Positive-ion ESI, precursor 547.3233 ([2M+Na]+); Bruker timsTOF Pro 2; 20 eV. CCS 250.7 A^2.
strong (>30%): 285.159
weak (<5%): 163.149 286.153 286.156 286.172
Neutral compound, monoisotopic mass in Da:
262.1681
What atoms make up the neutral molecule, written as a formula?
C15H22N2O2
Molecular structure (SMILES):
CCCCc1ccc(CC(=O)NC(C)C(N)=O)cc1
